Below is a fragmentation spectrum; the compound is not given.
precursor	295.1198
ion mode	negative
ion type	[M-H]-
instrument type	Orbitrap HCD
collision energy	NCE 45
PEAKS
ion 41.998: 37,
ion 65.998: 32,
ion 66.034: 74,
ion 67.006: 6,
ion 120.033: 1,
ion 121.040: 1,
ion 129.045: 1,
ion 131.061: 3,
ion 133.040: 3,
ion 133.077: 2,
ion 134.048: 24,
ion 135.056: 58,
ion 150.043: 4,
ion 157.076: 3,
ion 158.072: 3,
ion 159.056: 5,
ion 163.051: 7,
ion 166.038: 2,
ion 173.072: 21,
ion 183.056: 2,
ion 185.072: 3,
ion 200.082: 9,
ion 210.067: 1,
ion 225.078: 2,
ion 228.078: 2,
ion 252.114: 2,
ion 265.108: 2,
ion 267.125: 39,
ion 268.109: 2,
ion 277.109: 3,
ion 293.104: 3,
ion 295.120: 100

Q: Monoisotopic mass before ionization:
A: 296.1273
Q: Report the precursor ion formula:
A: C16H15N4O2-
Q: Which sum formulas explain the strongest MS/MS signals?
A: 267.125 C15H15N4O-; 135.056 C7H7N2O-; 134.048 C7H6N2O-; 66.034 C4H4N-; 41.998 CNO-
Q: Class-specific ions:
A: 41.998 = cyanate
Q: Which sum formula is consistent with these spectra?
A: C16H16N4O2
Q: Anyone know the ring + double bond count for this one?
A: 11
Q: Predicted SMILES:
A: O=C(c1cc(=O)[nH]c(C2CC2)n1)N1CCCc2ncccc21
